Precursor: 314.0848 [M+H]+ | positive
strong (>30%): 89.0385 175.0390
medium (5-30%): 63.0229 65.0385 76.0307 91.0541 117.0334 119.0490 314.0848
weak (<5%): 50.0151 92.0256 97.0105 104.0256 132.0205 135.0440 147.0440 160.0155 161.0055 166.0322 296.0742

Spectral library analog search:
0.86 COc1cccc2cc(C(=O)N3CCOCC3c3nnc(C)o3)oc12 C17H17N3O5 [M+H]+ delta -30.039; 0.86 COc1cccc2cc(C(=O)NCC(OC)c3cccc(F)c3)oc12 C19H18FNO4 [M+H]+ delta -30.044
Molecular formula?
C17H15NO3S
SMILES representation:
COc1cccc2cc(C(=O)Nc3ccccc3SC)oc12
Which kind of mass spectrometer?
Orbitrap ID-X, MSn scans merged into one pseudo-MS2
CE:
stepped or merged NCE 20/30/40/60
